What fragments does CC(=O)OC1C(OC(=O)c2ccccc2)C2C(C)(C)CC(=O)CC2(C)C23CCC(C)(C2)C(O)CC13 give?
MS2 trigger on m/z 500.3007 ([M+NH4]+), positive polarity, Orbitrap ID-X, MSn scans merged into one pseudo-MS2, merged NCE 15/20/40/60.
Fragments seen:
<pre>
- 51.0230,6
- 69.0697,7
- 77.0386,8
- 105.0333,15
- 105.0698,8
- 107.0854,6
- 119.0854,6
- 129.0699,13
- 143.0855,13
- 145.1011,7
- 157.1011,24
- 171.1170,15
- 199.1482,18
- 217.1589,7
- 241.1589,6
- 255.1743,6
- 283.2059,42
- 301.2166,100
- 361.2375,56
- 483.2741,6
</pre>
